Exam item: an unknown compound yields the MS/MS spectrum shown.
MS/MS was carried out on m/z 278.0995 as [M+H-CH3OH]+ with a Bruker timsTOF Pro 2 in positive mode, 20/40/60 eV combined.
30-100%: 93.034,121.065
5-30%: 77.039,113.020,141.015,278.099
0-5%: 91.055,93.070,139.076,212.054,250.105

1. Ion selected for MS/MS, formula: C15H14F2NO2+
2. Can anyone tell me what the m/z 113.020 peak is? C6H3F2+
3. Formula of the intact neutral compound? C16H17F2NO3
4. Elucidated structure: COC(=O)C1C2CCC(C2)C1NC(=O)c1c(F)cccc1F
